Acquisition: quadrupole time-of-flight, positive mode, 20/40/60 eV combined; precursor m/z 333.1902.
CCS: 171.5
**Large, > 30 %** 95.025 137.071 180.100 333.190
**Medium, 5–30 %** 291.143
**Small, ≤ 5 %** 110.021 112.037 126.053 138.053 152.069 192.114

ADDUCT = [M+H]+
FORMULA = C15H23F3N4O
SMILES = CC(C)n1nccc1C(=O)NCC1CCN(CC(F)(F)F)CC1
